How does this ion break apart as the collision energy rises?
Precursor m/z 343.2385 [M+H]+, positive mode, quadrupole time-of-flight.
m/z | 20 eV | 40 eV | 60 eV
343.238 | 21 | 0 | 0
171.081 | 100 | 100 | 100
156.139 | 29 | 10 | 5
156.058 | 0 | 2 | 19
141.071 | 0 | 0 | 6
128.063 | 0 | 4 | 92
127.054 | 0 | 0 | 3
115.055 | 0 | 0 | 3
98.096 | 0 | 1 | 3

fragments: 171.081 C12H11O+, 156.139 C9H18NO+, 156.058 C11H8O+, 128.063 C10H8+
formula: C21H30N2O2
smiles: COc1ccc2cc(CNCC3CCN(CC(C)O)CC3)ccc2c1
